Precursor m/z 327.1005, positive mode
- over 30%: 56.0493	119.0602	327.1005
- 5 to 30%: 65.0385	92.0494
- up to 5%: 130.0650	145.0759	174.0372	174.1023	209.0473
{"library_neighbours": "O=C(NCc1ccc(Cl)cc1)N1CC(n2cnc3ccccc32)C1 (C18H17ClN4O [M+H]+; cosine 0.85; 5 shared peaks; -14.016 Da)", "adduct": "[M+H]+", "formula": "C17H15ClN4O", "fragments": "174.1023 C10H12N3+, 145.0759 C9H9N2+, 119.0602 C7H7N2+, 92.0494 C6H6N+, 56.0493 C3H6N+", "smiles": "O=C(Nc1cccc(Cl)c1)N1CC(n2cnc3ccccc32)C1", "instrument": "Orbitrap ID-X, MSn scans merged into one pseudo-MS2", "collision_energy": "NCE 15/20/30/40/60 merged"}
